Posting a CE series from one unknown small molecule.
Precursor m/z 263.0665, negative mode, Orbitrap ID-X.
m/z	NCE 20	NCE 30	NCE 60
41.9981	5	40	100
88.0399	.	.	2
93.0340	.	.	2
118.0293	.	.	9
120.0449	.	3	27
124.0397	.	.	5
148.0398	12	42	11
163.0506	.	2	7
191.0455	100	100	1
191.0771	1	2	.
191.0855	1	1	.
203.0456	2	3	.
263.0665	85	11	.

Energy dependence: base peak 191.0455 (C9H7N2O3-) at low CE -> 41.9981 (CNO-) at high CE.
Question: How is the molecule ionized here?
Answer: [M-H]-
Question: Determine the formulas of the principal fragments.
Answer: 191.0455 C9H7N2O3-; 148.0398 C8H6NO2-; 120.0449 C7H6NO-; 41.9981 CNO-
Question: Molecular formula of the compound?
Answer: C12H12N2O5
Question: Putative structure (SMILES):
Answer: O=C(O)CCNC(=O)c1ccc2c(c1)OCC(=O)N2
